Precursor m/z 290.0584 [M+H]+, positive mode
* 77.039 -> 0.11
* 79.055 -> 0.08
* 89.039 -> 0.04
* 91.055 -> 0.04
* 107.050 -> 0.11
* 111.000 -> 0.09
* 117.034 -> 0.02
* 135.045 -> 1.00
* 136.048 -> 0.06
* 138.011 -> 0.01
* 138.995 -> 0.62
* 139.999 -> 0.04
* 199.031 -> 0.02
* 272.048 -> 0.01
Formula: C15H12ClNO3
Diagnostic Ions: 91.055 = benzyl/tropylium, 77.039 = phenyl
Groups: carboxylic acid, amide, benzene ring, aryl chloride
Smiles: O=C(O)c1cccc(CNC(=O)c2ccc(Cl)cc2)c1
Instrument: Bruker timsTOF Pro 2
Collision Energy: 40 eV
